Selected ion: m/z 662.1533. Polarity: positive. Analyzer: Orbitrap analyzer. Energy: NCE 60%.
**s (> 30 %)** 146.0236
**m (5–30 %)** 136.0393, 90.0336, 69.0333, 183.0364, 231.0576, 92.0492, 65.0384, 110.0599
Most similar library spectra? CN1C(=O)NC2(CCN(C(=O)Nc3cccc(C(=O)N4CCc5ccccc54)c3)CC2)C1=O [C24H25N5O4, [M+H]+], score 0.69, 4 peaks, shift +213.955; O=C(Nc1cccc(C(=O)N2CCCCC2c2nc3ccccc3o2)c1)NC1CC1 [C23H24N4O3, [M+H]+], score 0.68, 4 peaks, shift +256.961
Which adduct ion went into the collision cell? [M+H]+
Empirical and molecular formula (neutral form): C32H23ClF3N7O4
Neutral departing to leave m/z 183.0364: C24H19ClFN5O3
Q: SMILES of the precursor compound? O=C(Nc1cccc(-c2nc(-c3ccc(NC(=O)c4cccnc4)cc3Cl)no2)c1)Nc1ccc(NC(=O)C2CC2)c(C(F)(F)F)c1
Identified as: EGFR-IN-8
